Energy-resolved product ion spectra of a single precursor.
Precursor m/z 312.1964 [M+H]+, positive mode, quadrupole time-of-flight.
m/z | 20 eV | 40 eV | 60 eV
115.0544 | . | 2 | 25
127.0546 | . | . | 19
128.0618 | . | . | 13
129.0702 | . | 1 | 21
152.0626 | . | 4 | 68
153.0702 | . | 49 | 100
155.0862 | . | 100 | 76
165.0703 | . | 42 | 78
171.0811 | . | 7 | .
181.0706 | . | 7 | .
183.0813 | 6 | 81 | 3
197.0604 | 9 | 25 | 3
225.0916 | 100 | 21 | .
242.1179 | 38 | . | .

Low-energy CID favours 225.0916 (C15H13O2+), whereas high-energy CID favours 153.0702 (C12H9+).
Fragments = 242.1179 C15H16NO2+, 225.0916 C15H13O2+, 183.0813 C13H11O+, 165.0703 C13H9+, 155.0862 C12H11+, 153.0702 C12H9+, 152.0626 C12H8+, 115.0544 C9H7+
Formula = C20H25NO2
Smiles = CCC(C)(C)NC(=O)CCOc1ccccc1-c1ccccc1
